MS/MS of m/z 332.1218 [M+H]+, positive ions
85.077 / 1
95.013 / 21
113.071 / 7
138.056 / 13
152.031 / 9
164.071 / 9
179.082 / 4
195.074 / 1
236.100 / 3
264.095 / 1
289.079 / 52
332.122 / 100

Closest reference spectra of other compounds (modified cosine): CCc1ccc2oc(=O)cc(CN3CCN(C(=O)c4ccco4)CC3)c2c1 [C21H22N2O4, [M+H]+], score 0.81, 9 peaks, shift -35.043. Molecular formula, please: C17H15F2N3O2. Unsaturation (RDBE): 11. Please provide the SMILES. N#Cc1cc(CN2CCN(C(=O)c3ccco3)CC2)c(F)cc1F. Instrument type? Bruker timsTOF Pro 2. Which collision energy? 20 eV.
